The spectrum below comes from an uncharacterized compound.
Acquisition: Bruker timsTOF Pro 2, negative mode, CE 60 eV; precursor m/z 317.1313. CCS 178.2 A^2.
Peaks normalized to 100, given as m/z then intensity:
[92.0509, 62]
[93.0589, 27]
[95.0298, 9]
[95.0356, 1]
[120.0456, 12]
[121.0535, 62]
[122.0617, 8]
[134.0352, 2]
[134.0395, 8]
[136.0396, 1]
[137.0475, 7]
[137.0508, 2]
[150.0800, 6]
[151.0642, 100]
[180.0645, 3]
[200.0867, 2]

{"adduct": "[M-H]-", "formula": "C17H19FN2O3", "smiles": "c1cc(CN(C)C(=O)c2[nH]c(C)c(C(=O)OC)c2C)ccc1F", "name": "methyl 5-{[(4-fluorophenyl)methyl](methyl)carbamoyl}-2,4-dimethyl-1H-pyrrole-3-carboxylate"}
